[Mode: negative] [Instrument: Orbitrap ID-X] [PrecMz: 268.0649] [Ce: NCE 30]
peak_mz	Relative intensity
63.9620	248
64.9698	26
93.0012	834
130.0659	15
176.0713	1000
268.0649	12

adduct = [M-H]-
formula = C12H15NO4S
smiles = CCS(=O)(=O)N1Cc2ccccc2CC1C(=O)O
